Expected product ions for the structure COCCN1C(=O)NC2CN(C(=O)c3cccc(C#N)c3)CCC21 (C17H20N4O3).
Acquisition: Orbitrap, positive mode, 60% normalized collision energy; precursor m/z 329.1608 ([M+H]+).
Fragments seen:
130.0284/999
130.0394/134
120.0440/87
97.0393/48
125.0706/35
84.0804/35
